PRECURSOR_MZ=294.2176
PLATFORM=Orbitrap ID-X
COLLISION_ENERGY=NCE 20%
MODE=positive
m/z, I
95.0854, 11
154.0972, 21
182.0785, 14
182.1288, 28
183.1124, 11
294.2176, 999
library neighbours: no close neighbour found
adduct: [M+H]+
formula: C16H27N3O2
groups: amide, pyrazole
smiles: CCn1nc(C(C)C)cc1C(=O)NC1CCOC(C)(C)C1
